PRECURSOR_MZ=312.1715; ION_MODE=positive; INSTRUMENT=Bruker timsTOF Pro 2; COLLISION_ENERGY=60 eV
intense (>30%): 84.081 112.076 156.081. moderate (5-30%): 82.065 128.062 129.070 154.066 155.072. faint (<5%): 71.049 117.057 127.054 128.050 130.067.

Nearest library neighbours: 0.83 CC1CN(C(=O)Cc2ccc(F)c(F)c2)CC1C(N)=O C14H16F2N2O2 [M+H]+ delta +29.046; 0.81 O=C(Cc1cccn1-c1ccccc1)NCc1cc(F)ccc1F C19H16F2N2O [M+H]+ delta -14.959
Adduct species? [M+H]+
Formula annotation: C18H21N3O2
Which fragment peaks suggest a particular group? 84.081 = tetrahydropyridinium (piperidine type)
Anyone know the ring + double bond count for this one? 10
Please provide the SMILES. CN1C(=O)CCCC1C(=O)NCCc1cccc2cccnc12
